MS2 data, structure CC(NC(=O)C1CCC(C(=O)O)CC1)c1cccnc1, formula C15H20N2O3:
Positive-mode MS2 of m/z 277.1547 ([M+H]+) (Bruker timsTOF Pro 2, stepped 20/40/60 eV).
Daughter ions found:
m/z:77.039 | intensity:7 | ion:C6H5+
m/z:78.034 | intensity:10 | ion:C5H4N+
m/z:79.055 | intensity:9 | ion:C6H7+
m/z:80.050 | intensity:7 | ion:C5H6N+
m/z:81.070 | intensity:20 | ion:C6H9+
m/z:83.086 | intensity:6 | ion:C6H11+
m/z:106.065 | intensity:100 | ion:C7H8N+
m/z:107.060 | intensity:4 | ion:C6H7N2+
m/z:109.065 | intensity:3 | ion:C7H9O+
m/z:121.076 | intensity:3 | ion:C7H9N2+
m/z:123.092 | intensity:6 | ion:C7H11N2+
m/z:126.092 | intensity:17 | ion:C7H12NO+
m/z:154.087 | intensity:10 | ion:C8H12NO2+
m/z:231.150 | intensity:7 | ion:C14H19N2O+
m/z:259.144 | intensity:17 | ion:C15H19N2O2+
m/z:277.155 | intensity:81 | ion:C15H21N2O3+
CCS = 160.8
